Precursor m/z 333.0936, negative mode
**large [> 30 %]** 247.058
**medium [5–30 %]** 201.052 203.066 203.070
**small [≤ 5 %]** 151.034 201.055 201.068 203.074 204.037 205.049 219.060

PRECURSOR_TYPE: [M-H]-
Formulas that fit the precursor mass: C18H16F2O4 (-2.4 ppm), C9H18N8O2S2 (+4.4 ppm), C11H22ClF2N2O3P (-4.7 ppm), C16H18N2O4S (+6.4 ppm); 87 CHNOPSFCl formulas within 10 ppm
Provide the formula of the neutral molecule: C18H16F2O4
Which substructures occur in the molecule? carboxylic acid, benzene ring, aryl fluoride
SMILES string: CC(C)(Oc1cc2c(cc1-c1ccc(F)c(F)c1)CCO2)C(=O)O
Instrument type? Bruker timsTOF Pro 2
CE: 40 eV
Collision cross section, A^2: 181.0
